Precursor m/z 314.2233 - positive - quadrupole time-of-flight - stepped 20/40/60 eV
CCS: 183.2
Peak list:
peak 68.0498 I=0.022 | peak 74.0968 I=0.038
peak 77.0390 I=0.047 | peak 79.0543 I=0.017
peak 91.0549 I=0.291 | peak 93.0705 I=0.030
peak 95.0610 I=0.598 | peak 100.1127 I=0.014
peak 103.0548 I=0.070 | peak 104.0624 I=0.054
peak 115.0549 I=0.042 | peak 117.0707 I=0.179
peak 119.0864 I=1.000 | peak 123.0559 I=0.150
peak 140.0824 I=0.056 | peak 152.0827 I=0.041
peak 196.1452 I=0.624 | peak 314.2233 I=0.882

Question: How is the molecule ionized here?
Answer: [M+H]+
Question: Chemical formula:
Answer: C19H27N3O
Question: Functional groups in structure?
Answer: amide; benzene ring; pyrazole
Question: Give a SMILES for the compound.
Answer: Cc1ccccc1C(C)N(CC(C)C)C(=O)Cc1cnn(C)c1
